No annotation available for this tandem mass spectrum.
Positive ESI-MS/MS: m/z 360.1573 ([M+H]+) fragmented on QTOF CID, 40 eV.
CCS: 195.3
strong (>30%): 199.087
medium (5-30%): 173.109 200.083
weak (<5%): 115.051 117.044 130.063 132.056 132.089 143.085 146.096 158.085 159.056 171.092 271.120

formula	C19H17N7O
smiles	n1nnc(-c2cccc(NC(=O)c3c(C)nn(-c4ccccc4)c3C)c2)[nH]1
